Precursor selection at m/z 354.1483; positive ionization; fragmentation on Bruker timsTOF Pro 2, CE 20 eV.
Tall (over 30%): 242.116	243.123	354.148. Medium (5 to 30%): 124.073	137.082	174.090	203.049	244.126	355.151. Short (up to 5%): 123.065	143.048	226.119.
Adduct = [M+Na]+
Formula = C19H22FNO3
Smiles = c1cccc(O)c1CCN(C)C(=O)C(C)(C)Oc1ccc(F)cc1
